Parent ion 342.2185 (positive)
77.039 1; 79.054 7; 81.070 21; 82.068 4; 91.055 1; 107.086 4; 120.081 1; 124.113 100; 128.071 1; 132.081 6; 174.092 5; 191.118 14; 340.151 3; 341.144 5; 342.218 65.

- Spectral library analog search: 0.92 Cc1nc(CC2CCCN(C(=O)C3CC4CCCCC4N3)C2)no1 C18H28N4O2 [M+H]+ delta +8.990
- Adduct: [M+H]+
- Which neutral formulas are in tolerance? C20H27N3O2 (+2.6 ppm), C10H28FN9OS (-2.7 ppm), C15H27F4N3O (+6.4 ppm), C17H31N3O2S (-7.3 ppm), C10H31N9S2 (-9.3 ppm); 29 CHNOPSFCl formulas within 10 ppm
- Molecular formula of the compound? C20H27N3O2
- Major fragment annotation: 191.118 C11H15N2O+, 132.081 C9H10N+, 124.113 C8H14N+, 81.070 C6H9+, 79.054 C6H7+
- Anyone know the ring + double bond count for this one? 9
- Which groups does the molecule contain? amide, secondary amine, benzene ring, pyrrolidine
- Predicted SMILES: N1(C(=O)C2CC3CCCCC3N2)CCc2c(cccc2NC(C)=O)C1
- MS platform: Bruker timsTOF Pro 2
- Energy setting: stepped 20/40/60 eV
- Collision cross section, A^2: 179.4
